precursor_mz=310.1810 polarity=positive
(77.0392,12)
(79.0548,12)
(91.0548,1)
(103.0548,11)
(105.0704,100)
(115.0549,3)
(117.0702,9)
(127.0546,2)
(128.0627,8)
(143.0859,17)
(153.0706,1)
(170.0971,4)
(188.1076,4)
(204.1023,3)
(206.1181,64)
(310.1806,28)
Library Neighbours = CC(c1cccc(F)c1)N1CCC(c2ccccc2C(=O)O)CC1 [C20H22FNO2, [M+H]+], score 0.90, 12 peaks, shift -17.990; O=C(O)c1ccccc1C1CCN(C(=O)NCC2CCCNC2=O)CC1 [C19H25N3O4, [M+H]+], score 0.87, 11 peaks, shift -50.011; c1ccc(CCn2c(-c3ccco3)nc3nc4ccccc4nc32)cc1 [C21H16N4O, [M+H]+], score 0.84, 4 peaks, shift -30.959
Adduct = [M+H]+
Candidate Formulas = C15H26F3NS (-0.3 ppm), C20H23NO2 (+2.7 ppm), C10H24FN7OS (-3.2 ppm), C14H25F2NO4 (-4.7 ppm); 20 CHNOPSFCl formulas within 10 ppm
Formula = C20H23NO2
Fragments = 206.1181 C12H16NO2+, 143.0859 C11H11+, 105.0704 C8H9+, 79.0548 C6H7+, 77.0392 C6H5+
Smiles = CC(c1ccccc1)N1CCC(c2ccccc2C(=O)O)CC1
Instrument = Bruker timsTOF Pro 2
Collision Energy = stepped 20/40/60 eV
Ccs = 174.3
